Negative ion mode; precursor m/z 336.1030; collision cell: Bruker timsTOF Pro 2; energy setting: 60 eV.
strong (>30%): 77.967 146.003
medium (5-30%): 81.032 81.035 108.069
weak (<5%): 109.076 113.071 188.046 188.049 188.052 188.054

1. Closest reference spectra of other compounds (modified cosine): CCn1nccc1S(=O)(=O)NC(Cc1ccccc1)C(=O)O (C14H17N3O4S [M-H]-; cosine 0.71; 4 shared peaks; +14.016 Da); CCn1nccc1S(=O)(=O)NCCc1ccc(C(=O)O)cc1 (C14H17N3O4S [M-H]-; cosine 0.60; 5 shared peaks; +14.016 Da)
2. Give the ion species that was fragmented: [M-H]-
3. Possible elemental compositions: C15H19N3O4S (+1.9 ppm), C18H15F4NO (+3.9 ppm), C10H17F2N7O2S (-8.8 ppm), C12H15N7O5 (-9.5 ppm), C11H21ClN5O3P (+9.6 ppm); 68 CHNOPSFCl formulas within 10 ppm
4. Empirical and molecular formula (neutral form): C15H19N3O4S
5. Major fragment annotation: 146.003 C3H4N3O2S-, 77.967 NO2S-
6. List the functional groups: carboxylic acid, sulfonamide, benzene ring, imidazole
7. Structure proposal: CC(C)n1cnc(S(=O)(=O)NCc2ccc(CC(=O)O)cc2)c1
